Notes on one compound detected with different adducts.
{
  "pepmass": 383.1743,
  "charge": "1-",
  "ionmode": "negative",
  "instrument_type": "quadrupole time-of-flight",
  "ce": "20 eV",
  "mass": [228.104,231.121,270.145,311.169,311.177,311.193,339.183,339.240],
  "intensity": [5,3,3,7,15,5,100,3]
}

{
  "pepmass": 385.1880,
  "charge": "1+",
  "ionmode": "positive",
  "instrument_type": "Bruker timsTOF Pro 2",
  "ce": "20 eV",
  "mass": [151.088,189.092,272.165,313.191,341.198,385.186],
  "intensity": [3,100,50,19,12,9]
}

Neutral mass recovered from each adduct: 384.1816 from 383.1743 as [M-H]-; 384.1807 from 385.1880 as [M+H]+.
1. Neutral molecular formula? C20H24N4O4
2. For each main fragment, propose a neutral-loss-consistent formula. from the [M-H]- precursor, 339.183 C19H23N4O2-, 228.104 C14H14NO2-
3. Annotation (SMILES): C(=O)(O)c1cn(C2CCCN(C(=O)c3ccc(C4CCOCC4)cc3)C2)nn1
4. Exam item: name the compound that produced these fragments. 1-{1-[4-(oxan-4-yl)benzoyl]piperidin-3-yl}-1H-1,2,3-triazole-4-carboxylic acid
